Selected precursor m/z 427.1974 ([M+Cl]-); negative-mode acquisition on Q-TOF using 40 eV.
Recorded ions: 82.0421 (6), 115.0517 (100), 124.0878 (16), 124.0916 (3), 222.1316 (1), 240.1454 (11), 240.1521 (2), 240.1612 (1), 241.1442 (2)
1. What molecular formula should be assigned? C17H28N8O3
2. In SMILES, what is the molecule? C(NC(=O)Nc1ccnn1C(C)C)C(O)CNC(=O)Nc1ccnn1C(C)C
